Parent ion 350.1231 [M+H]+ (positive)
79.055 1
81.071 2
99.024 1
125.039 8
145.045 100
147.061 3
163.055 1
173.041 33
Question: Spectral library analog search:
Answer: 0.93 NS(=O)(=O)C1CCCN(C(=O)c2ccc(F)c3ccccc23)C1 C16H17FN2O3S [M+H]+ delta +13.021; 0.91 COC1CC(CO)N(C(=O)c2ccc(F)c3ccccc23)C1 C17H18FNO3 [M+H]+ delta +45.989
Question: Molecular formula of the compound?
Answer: C18H20FNO3S
Question: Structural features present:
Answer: amide; sulfone; benzene ring; aryl fluoride
Question: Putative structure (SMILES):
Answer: CS(=O)(=O)C1CCC(NC(=O)c2ccc(F)c3ccccc23)CC1
Question: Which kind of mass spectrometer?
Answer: Bruker timsTOF Pro 2
Question: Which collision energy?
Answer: 60 eV
Question: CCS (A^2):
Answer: 179.8
